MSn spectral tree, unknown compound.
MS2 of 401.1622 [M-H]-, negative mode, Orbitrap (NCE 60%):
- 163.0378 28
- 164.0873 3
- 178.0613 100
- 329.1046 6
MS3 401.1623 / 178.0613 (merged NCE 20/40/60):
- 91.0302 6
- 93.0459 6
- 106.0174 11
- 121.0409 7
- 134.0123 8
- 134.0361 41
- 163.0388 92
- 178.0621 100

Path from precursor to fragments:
C20H22FN4O4-, minus C12H14FNO2 gives C8H8N3O2-
Question: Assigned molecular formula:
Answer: C20H23FN4O4
Question: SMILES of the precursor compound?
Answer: COCCCn1c(C(=O)Nc2ccc(C)c(F)c2)cc2c(=O)n(C)c(=O)n(C)c21
